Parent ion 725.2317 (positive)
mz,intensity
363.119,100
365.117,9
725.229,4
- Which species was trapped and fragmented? [2M+H]+
- Candidate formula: C15H20F2N2O4S
- Fragmentation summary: 363.119 C15H21F2N2O4S+
- Instrument: Bruker timsTOF Pro 2
- Energy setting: 20 eV
- CCS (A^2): 246.6
